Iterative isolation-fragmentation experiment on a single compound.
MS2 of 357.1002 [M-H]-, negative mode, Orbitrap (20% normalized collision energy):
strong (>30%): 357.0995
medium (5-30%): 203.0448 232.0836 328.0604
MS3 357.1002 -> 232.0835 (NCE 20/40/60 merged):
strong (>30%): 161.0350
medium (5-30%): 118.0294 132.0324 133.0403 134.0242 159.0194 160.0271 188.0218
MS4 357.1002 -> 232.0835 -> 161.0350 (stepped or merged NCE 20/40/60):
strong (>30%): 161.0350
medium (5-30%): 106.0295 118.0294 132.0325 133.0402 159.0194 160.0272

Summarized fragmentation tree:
C19H18ClN2O3- -(C7H6Cl)-> C12H12N2O3-
Question: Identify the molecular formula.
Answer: C19H19ClN2O3
Question: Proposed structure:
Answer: CCOc1ccc2c(c1)C(NC(C)=O)C(=O)N2Cc1cccc(Cl)c1
